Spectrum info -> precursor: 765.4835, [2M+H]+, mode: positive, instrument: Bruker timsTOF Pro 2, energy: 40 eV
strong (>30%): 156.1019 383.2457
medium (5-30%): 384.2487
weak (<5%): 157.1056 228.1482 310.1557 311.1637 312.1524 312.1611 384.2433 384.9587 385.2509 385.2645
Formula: C22H30N4O2
Fragments: 383.2457 C22H31N4O2+; 156.1019 C8H14NO2+
Rdbe: 10
Smiles: CCN(CC)C(=O)CCC(=O)N1CCCCC1c1nc(-c2ccccc2)c[nH]1
